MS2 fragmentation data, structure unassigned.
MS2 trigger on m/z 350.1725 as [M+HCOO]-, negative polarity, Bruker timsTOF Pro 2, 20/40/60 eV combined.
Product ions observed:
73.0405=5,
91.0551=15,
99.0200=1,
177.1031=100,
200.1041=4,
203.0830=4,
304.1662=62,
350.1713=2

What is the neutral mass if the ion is [M+HCOO]-? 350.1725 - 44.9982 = 305.1743 Da.
Formula: C16H23N3O3, +1.2 ppm, RDBE 7 (one of 16 candidates at 10 ppm).
Breaking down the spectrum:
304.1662 C16H22N3O3-, loss of formic acid from the adduct (CH2O2)
200.1041 C8H14N3O3-, loss of C9H10O2
177.1031 C10H13N2O-, loss of C7H11NO4
91.0551 C7H7-, loss of C10H17N3O5
73.0405 C2H5N2O-, loss of C15H19NO4
Substructures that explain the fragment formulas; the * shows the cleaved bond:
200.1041 *NC(=O)CNC(=O)NCC1CCCO1
177.1031 *NCC(=O)NCCc1ccccc1
91.0551 *Cc1ccccc1
Answer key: 2-({[(oxolan-2-yl)methyl]carbamoyl}amino)-N-(2-phenylethyl)acetamide (C16H23N3O3); SMILES O=C(CNC(=O)NCC1CCCO1)NCCc1ccccc1
Spatial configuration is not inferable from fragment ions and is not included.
